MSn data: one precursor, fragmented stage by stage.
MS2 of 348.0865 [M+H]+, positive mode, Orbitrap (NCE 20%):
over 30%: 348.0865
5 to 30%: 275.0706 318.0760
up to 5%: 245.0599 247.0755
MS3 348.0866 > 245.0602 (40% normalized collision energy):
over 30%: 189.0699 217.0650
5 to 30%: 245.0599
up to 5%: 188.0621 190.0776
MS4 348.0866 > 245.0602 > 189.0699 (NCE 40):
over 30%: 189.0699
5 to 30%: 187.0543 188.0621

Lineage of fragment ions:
C20H14NO5+ -(C3H5NO3)-> C17H9O2+ -(C2O2)-> C15H9+
{"formula": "C20H13NO5", "smiles": "O=C1NCc2c1cc1ccc3c(c1c2-c1ccc2c(c1)OCO2)OCO3", "name": "Helioxanthin derivative 5-4-2"}
